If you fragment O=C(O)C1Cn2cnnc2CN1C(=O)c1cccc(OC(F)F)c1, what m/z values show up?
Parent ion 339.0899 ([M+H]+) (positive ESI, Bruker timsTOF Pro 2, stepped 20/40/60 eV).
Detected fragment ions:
| m/z | rel. int. | ion |
|---|---|---|
| 171.026 | 999 | C8H5F2O2+ |
| 91.054 | 472 |  |
| 95.029 | 328 | C6H4F+ |
| 339.091 | 320 | C14H13F2N4O4+ |
| 143.030 | 253 | C7H5F2O+ |
| 84.081 | 172 |  |
| 271.083 | 104 | C13H11N4O3+ |
| 123.067 | 49 | C5H7N4+ |
| 75.023 | 45 | C6H3+ |
| 92.026 | 43 |  |
| 115.036 | 40 | C6H5F2+ |
